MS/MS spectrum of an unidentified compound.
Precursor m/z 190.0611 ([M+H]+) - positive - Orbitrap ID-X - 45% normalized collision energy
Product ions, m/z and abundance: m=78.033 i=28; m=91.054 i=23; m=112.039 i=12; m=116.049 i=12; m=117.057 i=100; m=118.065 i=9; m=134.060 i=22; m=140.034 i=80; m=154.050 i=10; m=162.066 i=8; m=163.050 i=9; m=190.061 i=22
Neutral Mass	189.0538
Neutral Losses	CO (carbon monoxide) to 162.066
Formula	C9H7N3O2
Name	6-(1H-pyrazol-1-yl)nicotinic acid
Smiles	O=C(O)c1ccc(-n2cccn2)nc1
